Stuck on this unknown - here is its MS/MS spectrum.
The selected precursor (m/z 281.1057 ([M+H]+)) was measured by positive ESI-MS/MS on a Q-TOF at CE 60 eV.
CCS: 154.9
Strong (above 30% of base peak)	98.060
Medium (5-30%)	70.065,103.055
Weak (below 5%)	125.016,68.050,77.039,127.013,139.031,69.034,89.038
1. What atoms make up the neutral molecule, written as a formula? C14H17ClN2O2
2. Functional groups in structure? amide, lactam, benzene ring, aryl chloride
3. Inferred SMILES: CN1CC(NC(=O)CCc2cccc(Cl)c2)CC1=O
4. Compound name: 3-(3-chlorophenyl)-N-(1-methyl-5-oxopyrrolidin-3-yl)propanamide
